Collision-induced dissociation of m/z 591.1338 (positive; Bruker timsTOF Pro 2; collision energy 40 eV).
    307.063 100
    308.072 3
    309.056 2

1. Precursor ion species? [2M+Na]+
2. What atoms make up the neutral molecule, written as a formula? C13H14ClFN2O2
